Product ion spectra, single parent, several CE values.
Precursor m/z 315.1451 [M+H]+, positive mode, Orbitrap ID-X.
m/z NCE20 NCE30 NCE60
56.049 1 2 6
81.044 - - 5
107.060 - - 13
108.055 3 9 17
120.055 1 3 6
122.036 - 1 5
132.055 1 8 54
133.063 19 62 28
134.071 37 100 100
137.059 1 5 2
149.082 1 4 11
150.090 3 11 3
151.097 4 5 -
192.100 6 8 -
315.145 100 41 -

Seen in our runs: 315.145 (C16H19N4O3+) tops the low-energy scan, 134.071 (C7H8N3+) tops the high-energy scan.
{"formula": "C16H18N4O3", "smiles": "COc1ccccc1OCC(=O)NC1CN(c2cnccn2)C1"}
